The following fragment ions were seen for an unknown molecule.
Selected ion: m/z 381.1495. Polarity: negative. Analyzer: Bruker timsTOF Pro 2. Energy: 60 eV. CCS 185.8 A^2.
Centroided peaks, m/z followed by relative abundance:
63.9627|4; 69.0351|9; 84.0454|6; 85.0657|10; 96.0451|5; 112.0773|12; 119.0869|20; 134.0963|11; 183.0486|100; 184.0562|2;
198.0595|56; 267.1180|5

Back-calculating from [M-H]-, 381.1495 + 1.0073 yields a neutral mass of 382.1568 Da.
Formula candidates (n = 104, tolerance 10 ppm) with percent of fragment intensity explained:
C11H26N8O3S2 -0.4 ppm, 100%
C18H26N2O5S +1.4 ppm, 100%
C15H27FN2O6S -1.6 ppm, 99%
C16H28F2N2O2S2 +2.0 ppm, 99%
The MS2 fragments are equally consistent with C18H26N2O5S and with C11H26N8O3S2; C18H26N2O5S is the formula (+1.4 ppm, RDBE 7).
Peak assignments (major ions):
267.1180 C13H19N2O2S-, loss of C5H6O3
198.0595 C9H12NO2S-, loss of C9H13NO3
183.0486 C9H11O2S-, loss of C9H14N2O3
119.0869 C9H11-, loss of C9H14N2O5S
112.0773 C6H10NO-, loss of C12H15NO4S
84.0454 C4H6NO-, loss of C14H19NO4S
69.0351 C4H5O-, loss of C14H20N2O4S
Answer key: 5-oxo-5-{4-[4-(propan-2-yl)benzenesulfonyl]piperazin-1-yl}pentanoic acid (C18H26N2O5S); SMILES CC(C)c1ccc(S(=O)(=O)N2CCN(C(=O)CCCC(=O)O)CC2)cc1
